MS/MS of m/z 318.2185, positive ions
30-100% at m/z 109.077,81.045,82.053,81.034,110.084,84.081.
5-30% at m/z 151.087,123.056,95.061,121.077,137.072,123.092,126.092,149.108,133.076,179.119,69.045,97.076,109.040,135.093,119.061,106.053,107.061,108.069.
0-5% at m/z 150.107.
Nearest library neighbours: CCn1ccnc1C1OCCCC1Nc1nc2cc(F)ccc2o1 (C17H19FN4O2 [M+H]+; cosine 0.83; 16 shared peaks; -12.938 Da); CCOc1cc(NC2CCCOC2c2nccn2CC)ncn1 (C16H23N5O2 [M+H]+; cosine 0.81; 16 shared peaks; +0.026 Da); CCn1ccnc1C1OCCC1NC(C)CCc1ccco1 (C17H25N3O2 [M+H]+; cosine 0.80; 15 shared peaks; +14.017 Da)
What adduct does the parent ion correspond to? [M+H]+
Formula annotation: C18H27N3O2
Precursor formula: C18H28N3O2+
Major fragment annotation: 110.084 C6H10N2+, 109.077 C6H9N2+, 82.053 C4H6N2+, 81.045 C4H5N2+, 81.034 C5H5O+
Neutral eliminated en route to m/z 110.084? C12H18NO2
Report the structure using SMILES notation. CCn1ccnc1C1OCCCC1NC(C)CCc1ccco1
Instrument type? Bruker timsTOF Pro 2
Which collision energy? 60 eV
Collision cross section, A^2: 171.7
